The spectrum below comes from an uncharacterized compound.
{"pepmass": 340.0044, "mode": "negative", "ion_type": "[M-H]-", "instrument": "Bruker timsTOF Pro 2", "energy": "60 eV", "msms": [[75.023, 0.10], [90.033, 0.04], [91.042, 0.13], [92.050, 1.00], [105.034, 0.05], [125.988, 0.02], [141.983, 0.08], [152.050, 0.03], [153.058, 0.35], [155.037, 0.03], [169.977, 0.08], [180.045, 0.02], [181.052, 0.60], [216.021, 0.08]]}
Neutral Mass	341.0125
Formula	C14H12ClNO5S
Smiles	COc1cc(S(=O)(=O)Nc2ccccc2)c(Cl)cc1C(=O)O
